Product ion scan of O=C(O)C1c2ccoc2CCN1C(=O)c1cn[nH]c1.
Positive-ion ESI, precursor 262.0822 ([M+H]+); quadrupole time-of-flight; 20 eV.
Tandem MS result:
262.0822:3[C12H12N3O4+] 216.0777:14[C11H10N3O2+] 168.0663:98[C8H10NO3+] 151.0400:7[C8H7O3+] 150.0552:5[C8H8NO2+] 139.0399:17[C7H7O3+] 122.0604:100[C7H8NO+] 107.0496:3[C7H7O+] 95.0247:83[C4H3N2O+]
